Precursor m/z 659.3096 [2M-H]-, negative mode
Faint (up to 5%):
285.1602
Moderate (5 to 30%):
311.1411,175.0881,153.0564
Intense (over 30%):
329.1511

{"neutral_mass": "330.1580", "formula": "C18H22N2O4", "precursor_ion": "C36H43N4O8-", "name": "1-({[3-(2-oxopyrrolidin-1-yl)phenyl]carbamoyl}methyl)cyclopentane-1-carboxylic acid", "smiles": "O=C(CC1(C(=O)O)CCCC1)Nc1cccc(N2CCCC2=O)c1", "instrument": "Bruker timsTOF Pro 2", "collision_energy": "40 eV", "ccs": "244.0"}
